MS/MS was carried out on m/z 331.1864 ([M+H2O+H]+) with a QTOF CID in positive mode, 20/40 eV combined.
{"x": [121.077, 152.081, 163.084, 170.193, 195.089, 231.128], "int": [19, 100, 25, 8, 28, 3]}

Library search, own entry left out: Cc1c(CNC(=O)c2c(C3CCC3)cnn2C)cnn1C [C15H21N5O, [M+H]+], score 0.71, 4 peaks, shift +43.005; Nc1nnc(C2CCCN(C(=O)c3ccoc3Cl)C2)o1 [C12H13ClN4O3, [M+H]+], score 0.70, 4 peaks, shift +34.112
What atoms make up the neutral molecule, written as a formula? C16H20N6O
Proposed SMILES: CCC(NC(=O)Nc1nn(C(C)C)cc1C#N)c1ccncc1
What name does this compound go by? 3-[4-cyano-1-(propan-2-yl)-1H-pyrazol-3-yl]-1-[1-(pyridin-4-yl)propyl]urea
